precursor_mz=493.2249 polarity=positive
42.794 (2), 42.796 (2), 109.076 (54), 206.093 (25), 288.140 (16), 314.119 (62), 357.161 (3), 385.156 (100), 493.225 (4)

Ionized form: [M+H]+. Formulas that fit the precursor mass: C27H29FN4O4 (+0.7 ppm), C17H36N2O14 (+2.0 ppm), C17H36ClF2N6O4P (-3.3 ppm), C21H40Cl2F2N2O2S (+4.2 ppm), C22H37F5O2S2 (+4.3 ppm); 133 CHNOPSFCl formulas within 5 ppm. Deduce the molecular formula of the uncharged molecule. C27H29FN4O4. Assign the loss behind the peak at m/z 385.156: C6H8N2. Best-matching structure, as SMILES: COc1cc2c(cc1OC)C(c1ccc(F)cc1)N(C(=O)NC(C)C(=O)NCc1ccccn1)CC2. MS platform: Orbitrap ID-X. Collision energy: NCE 20.
